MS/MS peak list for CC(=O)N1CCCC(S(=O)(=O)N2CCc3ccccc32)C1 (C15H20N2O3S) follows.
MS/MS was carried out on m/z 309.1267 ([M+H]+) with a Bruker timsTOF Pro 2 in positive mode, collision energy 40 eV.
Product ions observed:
70.065:3[C4H8N+] 84.081:88[C5H10N+] 86.097:6[C5H12N+] 91.054:5[C7H7+] 118.065:52[C8H8N+] 119.073:100[C8H9N+] 120.081:66[C8H10N+] 126.092:20[C7H12NO+] 128.107:19[C7H14NO+] 132.081:12 158.097:5 186.129:8
Ion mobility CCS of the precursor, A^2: 165.3
